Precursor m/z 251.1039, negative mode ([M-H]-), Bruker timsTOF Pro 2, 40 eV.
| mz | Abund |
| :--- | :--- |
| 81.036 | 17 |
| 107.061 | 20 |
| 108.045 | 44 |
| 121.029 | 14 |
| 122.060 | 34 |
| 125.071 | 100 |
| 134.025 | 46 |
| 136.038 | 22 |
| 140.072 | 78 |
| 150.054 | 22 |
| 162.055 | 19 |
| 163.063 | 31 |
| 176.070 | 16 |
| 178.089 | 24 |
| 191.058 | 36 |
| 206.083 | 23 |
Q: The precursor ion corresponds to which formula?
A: C12H15N2O4-
Q: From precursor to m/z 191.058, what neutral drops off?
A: C2H6NO
Q: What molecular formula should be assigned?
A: C12H16N2O4
Q: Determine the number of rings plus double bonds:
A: 6
Q: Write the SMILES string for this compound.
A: Cc1occc1C(=O)N1CCCC(O)(C(N)=O)C1
